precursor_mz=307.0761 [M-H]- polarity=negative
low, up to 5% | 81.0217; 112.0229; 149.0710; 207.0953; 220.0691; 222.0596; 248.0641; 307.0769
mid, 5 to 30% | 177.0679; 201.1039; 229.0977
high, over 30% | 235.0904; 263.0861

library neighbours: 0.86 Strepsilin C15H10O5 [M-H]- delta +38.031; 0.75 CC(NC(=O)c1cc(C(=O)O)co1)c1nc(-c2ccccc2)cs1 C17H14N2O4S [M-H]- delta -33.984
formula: C14H16N2O4S
neutral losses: CO2 (carbon dioxide) to 263.0861
groups: carboxylic acid, amide, furan, thiazole
smiles: Cc1nc(C(C)(C)NC(=O)c2cc(C(=O)O)co2)sc1C
name: 5-{[2-(4,5-dimethyl-1,3-thiazol-2-yl)propan-2-yl]carbamoyl}furan-3-carboxylic acid
instrument: Bruker timsTOF Pro 2
collision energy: 20 eV
ccs: 197.9
